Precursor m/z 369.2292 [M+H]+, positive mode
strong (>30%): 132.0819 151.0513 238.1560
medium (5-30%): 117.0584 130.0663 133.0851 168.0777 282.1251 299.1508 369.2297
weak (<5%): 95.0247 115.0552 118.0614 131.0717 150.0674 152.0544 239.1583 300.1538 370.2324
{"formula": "C21H28N4O2", "groups": "amide; pyridine; pyrazole", "smiles": "CCC(CC)N(C(=O)c1cc2n(n1)CCCO2)C1CCCc2cccnc21", "instrument": "Bruker timsTOF Pro 2", "collision_energy": "20/40/60 eV combined", "ccs": "189.1"}
